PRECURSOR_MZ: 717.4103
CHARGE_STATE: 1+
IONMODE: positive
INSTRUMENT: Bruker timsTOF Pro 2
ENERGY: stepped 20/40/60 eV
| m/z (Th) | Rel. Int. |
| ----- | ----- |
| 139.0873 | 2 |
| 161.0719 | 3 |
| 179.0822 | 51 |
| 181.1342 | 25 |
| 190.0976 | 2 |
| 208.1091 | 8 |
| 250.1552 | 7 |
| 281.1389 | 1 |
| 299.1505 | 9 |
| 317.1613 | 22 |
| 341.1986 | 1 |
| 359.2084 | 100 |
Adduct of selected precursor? [2M+H]+
Neutral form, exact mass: 358.2005
Composition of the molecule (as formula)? C19H26N4O3
Proposed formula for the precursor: C38H53N8O6+
Proposed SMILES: CC1Cc2c(C(=O)N(Cc3cc(C4CC4)on3)C(C)C)n[nH]c2C(C)O1
